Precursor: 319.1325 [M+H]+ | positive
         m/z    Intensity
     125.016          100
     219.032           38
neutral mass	318.1247
candidate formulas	C16H19ClN4O (+1.5 ppm), C8H17F3N6O4 (-3.5 ppm), C14H15FN6O2 (+3.7 ppm), C10H20F2N2O7 (+4.3 ppm); 55 CHNOPSFCl formulas within 10 ppm
formula	C16H19ClN4O
fragments	219.032 C11H8ClN2O+; 125.016 C7H6Cl+
smiles	CN(C(=O)c1cnn(Cc2ccccc2Cl)c1)C1CCNC1
instrument	Bruker timsTOF Pro 2
collision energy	40 eV
ccs	180.0
